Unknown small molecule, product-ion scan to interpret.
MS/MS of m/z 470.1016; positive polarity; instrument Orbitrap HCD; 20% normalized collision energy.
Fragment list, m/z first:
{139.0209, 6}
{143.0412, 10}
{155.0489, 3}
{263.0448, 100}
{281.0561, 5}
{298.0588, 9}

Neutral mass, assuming [M+NH4]+: 470.1016 - 18.0338 = 452.0678 Da.
Accurate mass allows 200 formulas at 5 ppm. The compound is C20H18F2N2O4S2 (+0.4 ppm, 12 rings plus double bonds).
Product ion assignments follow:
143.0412 C6H5F2N2+, loss of C14H17NO4S2
139.0209 C7H7OS+, loss of C13H15F2N3O3S
Candidate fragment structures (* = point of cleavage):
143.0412 *Nc1cc(F)c(F)cc1N*
Our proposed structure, Cc1ccc(S(=O)(=O)Nc2cc(F)c(F)cc2NS(=O)(=O)c2ccc(C)cc2)cc1, matches the formula C20H18F2N2O4S2.
